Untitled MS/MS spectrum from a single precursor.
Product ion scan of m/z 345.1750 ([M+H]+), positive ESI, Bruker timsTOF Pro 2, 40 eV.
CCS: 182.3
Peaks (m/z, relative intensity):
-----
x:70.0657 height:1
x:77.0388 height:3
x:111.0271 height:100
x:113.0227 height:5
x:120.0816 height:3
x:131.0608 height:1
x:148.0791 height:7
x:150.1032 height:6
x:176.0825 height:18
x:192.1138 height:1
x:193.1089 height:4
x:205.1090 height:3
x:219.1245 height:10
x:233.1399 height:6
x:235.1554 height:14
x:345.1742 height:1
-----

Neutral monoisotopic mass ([M+H]+): 345.1750 - 1.0073 = 344.1677 Da
Taking C18H24N4OS from the 49 candidates at 10 ppm (+1.9 ppm error, RDBE 9).
So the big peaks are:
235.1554 C12H19N4O+, loss of C6H6S
233.1399 C12H17N4O+, loss of C6H8S
219.1245 C11H15N4O+, loss of C7H10S
205.1090 C10H13N4O+, loss of C8H12S
193.1089 C9H13N4O+, loss of C9H12S
176.0825 C9H10N3O+, loss of C9H15NS
150.1032 C8H12N3+, loss of C10H13NOS
111.0271 C6H7S+, loss of C12H18N4O
Fragment-to-structure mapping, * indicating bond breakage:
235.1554 *N(C(=O)c1ccc(N2CCCC2)nn1)C(C)C
233.1399 *N(C(=O)c1ccc(N2CCCC2)nn1)C(C)C
205.1090 *CN(*)C(=O)c1ccc(N2CCCC2)nn1
193.1089 *N(*)C(=O)c1ccc(N2CCCC2)nn1
Best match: Cc1ccsc1CN(C(=O)c1ccc(N2CCCC2)nn1)C(C)C [C18H24N4OS]
